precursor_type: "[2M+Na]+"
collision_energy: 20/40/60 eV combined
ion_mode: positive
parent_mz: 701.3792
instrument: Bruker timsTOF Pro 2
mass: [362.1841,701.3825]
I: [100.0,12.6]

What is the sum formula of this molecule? C20H25N3O2
Product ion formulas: 362.1841 C20H25N3NaO2+
Unsaturation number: 10
